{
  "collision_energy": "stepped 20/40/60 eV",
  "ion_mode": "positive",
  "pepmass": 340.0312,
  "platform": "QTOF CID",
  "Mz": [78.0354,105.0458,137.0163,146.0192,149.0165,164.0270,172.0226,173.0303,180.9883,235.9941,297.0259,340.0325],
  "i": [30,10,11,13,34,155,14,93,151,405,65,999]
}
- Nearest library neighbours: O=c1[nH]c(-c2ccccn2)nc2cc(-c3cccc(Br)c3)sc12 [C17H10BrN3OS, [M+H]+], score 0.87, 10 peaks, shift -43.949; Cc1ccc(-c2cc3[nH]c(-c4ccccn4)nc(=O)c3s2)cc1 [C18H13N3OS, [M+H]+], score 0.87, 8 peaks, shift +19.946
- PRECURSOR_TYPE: [M+H]+
- Formula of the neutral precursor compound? C17H10ClN3OS
- Can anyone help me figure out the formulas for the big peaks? 78.0354 C5H4N+
- Please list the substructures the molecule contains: benzene ring, pyridine, thiophene, pyrimidine, aryl chloride
- Can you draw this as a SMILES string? O=c1[nH]c(-c2ccccn2)nc2cc(-c3ccccc3Cl)sc12
